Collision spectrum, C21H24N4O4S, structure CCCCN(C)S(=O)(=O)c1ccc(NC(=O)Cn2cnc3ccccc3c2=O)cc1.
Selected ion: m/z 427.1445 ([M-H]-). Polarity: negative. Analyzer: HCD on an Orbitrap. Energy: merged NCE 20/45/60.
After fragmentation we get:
strong (>30%): 145.040 159.056 427.145
medium (5-30%): 92.050 [C6H6N-] 155.004 185.034 241.101 [C11H17N2O2S-] 277.085
